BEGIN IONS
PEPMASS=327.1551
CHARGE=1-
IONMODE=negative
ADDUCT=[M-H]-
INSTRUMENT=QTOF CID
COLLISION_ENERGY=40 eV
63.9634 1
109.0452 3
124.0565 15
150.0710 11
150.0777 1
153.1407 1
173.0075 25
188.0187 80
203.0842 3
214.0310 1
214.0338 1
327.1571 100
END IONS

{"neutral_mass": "328.1621", "precursor_ion": "C16H24FN2O2S-", "fragments": "188.0187 C7H7FNO2S-, 173.0075 C7H6FO2S-, 109.0452 C7H6F-", "formula": "C16H25FN2O2S", "rdbe": "5", "groups": "secondary amine, sulfonamide, benzene ring, piperidine, aryl fluoride", "smiles": "Cc1cc(S(=O)(=O)NC2CC(C)(C)NC(C)(C)C2)ccc1F"}
